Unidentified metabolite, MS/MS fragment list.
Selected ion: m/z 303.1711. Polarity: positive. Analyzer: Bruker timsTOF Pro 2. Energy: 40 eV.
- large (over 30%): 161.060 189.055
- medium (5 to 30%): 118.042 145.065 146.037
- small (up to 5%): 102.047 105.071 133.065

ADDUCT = [M+H]+
FORMULA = C17H22N2O3
SMILES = CNC1CCCN(C(=O)C2=Cc3cc(OC)ccc3OC2)C1
